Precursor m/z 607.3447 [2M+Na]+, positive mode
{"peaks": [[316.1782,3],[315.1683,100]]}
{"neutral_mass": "292.1787", "formula": "C16H24N2O3", "rdbe": "6", "instrument": "Bruker timsTOF Pro 2", "collision_energy": "stepped 20/40/60 eV", "ccs": "258.9"}
